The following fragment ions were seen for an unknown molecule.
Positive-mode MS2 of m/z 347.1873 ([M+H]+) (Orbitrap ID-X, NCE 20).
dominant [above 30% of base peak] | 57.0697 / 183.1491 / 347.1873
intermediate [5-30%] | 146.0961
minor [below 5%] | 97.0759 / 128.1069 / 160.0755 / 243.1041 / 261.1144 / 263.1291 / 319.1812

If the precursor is [M+H]+, then M = 347.1873 - 1.0073 = 346.1800 Da.
Considering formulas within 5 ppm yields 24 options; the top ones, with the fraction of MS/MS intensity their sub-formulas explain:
C18H23FN4O2 -1.4 ppm, 99%
C21H22N4O +1.9 ppm, 100%
C11H20F2N10O +3.1 ppm, 100%
Coverage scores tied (C18H23FN4O2, C21H22N4O); formula set to C18H23FN4O2 (-1.4 ppm, RDBE 9).
Formulas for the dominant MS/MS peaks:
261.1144 C13H14FN4O+, loss of C5H10O
183.1491 C10H19N2O+, loss of C8H5FN2O
128.1069 C7H14NO+, loss of C11H10FN3O
97.0759 C5H9N2+, loss of C13H15FN2O2
57.0697 C4H9+, loss of C14H15FN4O2; butyl cation
Which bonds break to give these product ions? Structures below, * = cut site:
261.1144 *N1CCN(Cc2noc(-c3ccc(F)cc3)n2)CC1
183.1491 *CN1CCN(C(=O)C(C)(C)C)CC1
97.0759 *CN1CCN(*)CC1
57.0697 *C(C)(C)C
The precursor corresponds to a C18H23FN4O2 species with structure CC(C)(C)C(=O)N1CCN(Cc2noc(-c3ccc(F)cc3)n2)CC1.
